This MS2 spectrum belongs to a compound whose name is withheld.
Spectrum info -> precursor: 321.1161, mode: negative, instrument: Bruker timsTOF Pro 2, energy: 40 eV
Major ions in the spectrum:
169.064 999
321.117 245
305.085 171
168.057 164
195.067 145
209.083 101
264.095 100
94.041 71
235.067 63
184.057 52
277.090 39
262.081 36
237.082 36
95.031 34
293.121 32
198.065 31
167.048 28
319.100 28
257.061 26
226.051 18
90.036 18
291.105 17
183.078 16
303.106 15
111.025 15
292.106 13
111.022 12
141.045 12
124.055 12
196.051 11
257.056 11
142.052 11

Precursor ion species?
[M-H]-
Give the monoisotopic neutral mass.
322.1230
Looking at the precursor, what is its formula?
C18H14FN4O-
Give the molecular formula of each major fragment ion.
305.085 C17H10FN4O-, 195.067 C11H7N4-, 168.057 C10H6N3-
Propose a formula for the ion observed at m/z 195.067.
C11H7N4-
Fragment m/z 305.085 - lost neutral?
CH4
Best-fit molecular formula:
C18H15FN4O
Number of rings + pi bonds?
13
Substructures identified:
amide; aniline nitrogen; benzene ring; aryl fluoride
Can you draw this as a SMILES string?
CN(C(=O)c1cccc(Nc2cnccn2)c1)c1ccc(F)cc1
